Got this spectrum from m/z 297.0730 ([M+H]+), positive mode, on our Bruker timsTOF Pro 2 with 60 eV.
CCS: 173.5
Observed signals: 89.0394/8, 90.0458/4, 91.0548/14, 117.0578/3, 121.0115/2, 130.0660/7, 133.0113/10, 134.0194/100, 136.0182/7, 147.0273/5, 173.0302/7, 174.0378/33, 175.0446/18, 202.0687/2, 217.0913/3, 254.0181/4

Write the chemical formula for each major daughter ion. 254.0181 C10H10N2O2S2+; 217.0913 C13H15NS+; 175.0446 C10H9NS+; 174.0378 C10H8NS+; 173.0302 C10H7NS+
Which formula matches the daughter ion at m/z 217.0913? C13H15NS+
Lost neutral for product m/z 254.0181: C3H7
Best-fit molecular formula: C13H16N2O2S2
Total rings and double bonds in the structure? 7
Structure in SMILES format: CC(C)Cc1nc(-c2ccc(S(N)(=O)=O)cc2)cs1
